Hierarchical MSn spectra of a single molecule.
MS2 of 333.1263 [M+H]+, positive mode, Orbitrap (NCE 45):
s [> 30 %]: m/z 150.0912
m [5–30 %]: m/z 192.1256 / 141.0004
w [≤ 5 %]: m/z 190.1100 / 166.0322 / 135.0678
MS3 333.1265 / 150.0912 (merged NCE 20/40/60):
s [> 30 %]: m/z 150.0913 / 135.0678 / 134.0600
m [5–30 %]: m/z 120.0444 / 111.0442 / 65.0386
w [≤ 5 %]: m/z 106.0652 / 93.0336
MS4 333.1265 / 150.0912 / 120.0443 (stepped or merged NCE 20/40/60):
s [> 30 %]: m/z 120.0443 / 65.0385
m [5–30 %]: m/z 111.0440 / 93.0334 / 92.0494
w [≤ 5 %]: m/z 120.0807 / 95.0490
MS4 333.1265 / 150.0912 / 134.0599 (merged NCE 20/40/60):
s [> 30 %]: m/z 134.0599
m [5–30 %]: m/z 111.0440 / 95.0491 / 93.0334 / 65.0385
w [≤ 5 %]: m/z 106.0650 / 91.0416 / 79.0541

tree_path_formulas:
C17H21N2O3S+, minus C8H9NO2S gives C9H12NO+, minus C2H6 gives C7H6NO+
C17H21N2O3S+, minus C8H9NO2S gives C9H12NO+, minus CH4 gives C8H8NO+
Q: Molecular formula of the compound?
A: C17H20N2O3S
Q: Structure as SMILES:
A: COc1ccccc1N1CCN(Cc2ccsc2C(=O)O)CC1
